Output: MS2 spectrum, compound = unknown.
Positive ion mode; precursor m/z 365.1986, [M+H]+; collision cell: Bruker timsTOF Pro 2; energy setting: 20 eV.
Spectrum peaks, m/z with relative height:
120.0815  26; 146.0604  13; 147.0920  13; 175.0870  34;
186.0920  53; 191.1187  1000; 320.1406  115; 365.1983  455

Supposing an [M+H]+ ion, M works out to 365.1986 - 1.0073 = 364.1913 Da.
Exam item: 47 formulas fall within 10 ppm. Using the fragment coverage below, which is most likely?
C18H25FN4O3 +0.7 ppm, 100%
C21H24N4O2 +3.8 ppm, 100%
C11H22F2N10O2 +4.9 ppm, 99%
Fragment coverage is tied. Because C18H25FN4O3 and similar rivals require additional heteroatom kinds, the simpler C21H24N4O2 is chosen (+3.8 ppm; RDBE 12).
Assigned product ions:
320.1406 C19H18N3O2+, loss of dimethylamine or ethylamine (C2H7N)
191.1187 C11H15N2O+, loss of C10H10N2O
175.0870 C10H11N2O+, loss of C11H14N2O
Portions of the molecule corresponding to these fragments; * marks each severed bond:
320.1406 *C(=O)c1ccc(NCc2nc(-c3ccc(CC)cc3)no2)c(C)c1
191.1187 *CNc1ccc(C(=O)NCC)cc1C
The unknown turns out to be N-ethyl-4-({[3-(4-ethylphenyl)-1,2,4-oxadiazol-5-yl]methyl}amino)-3-methylbenzamide; its formula is C21H24N4O2 and its SMILES is CCNC(=O)c1ccc(NCc2nc(-c3ccc(CC)cc3)no2)c(C)c1.
